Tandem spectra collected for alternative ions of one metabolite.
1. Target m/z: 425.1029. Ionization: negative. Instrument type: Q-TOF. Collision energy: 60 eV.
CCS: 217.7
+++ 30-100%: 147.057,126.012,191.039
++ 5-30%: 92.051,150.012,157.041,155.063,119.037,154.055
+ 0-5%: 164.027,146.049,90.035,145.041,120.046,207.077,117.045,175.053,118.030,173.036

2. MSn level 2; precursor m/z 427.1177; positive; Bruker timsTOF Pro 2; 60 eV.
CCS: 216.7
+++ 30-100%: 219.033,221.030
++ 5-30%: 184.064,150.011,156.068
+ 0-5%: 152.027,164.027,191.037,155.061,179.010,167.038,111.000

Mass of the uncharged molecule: 426.1102 from 425.1029 as [M-H]-, 426.1104 from 427.1177 as [M+H]+.
Molecular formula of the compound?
C21H19ClN4O4
Fragment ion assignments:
from the [M-H]- precursor, 191.039 C10H8ClN2-, 157.041 C9H5N2O-, 147.057 C8H7N2O-, 92.051 C6H6N-, 90.035 C6H4N-
Give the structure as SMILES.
COC(=O)CNC(=O)c1ccc(NC(=O)c2cnn(-c3cccc(Cl)c3)c2C)cc1
Which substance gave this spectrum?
methyl 2-({4-[1-(3-chlorophenyl)-5-methyl-1H-pyrazole-4-amido]phenyl}formamido)acetate
